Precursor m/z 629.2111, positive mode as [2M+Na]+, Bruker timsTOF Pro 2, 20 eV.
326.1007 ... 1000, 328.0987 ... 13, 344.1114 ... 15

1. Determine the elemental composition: C14H19F2NO2S
